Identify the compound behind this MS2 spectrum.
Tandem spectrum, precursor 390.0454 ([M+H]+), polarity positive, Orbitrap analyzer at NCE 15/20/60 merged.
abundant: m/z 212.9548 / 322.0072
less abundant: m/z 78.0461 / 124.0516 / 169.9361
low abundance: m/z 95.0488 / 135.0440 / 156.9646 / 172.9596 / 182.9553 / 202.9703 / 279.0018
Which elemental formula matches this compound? C17H16BrN3O3. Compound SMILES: COc1ccc(Br)c(C(=O)NCC(c2ccco2)n2cccn2)c1.
